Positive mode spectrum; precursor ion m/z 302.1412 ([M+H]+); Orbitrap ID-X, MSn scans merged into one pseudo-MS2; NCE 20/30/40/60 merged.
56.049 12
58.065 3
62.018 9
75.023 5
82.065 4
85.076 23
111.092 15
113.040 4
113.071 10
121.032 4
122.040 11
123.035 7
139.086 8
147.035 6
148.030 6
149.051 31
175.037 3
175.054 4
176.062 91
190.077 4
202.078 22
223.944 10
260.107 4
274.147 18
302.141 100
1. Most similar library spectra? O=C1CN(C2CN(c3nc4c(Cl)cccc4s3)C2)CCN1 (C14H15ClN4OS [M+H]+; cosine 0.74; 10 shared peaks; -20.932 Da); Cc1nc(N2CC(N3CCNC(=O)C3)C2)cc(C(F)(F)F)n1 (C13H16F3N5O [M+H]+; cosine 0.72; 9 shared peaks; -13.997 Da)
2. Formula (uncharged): C15H16FN5O
3. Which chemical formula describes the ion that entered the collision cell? C15H17FN5O+
4. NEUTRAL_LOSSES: CO (carbon monoxide) to 274.147
5. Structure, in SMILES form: c12cc(F)ccc1ncnc2N1CC(N2CCNC(=O)C2)C1
6. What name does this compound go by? 4-[1-(6-fluoroquinazolin-4-yl)azetidin-3-yl]piperazin-2-one
